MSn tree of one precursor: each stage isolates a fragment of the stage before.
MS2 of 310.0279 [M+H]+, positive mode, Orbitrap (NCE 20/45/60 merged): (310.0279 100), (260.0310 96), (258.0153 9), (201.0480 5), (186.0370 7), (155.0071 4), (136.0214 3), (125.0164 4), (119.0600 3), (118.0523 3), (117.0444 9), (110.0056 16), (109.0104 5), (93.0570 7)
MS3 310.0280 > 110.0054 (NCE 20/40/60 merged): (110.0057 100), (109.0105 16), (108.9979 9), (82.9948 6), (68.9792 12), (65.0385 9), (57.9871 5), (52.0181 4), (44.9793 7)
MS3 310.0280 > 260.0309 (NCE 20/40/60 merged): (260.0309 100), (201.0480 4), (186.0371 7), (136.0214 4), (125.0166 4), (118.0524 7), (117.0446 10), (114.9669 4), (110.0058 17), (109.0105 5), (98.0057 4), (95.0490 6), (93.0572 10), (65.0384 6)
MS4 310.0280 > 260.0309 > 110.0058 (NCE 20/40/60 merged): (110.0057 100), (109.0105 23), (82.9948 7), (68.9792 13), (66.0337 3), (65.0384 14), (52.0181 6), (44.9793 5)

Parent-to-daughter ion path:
C13H10F2N3S2+ -(CF2)-> C12H10N3S2+
FORMULA: C13H9F2N3S2
NAME: 3-[(difluoromethyl)thio]-4-phenyl-5-(2-thienyl)-4H-1,2,4-triazole
SMILES: FC(F)Sc1nnc(-c2cccs2)n1-c1ccccc1
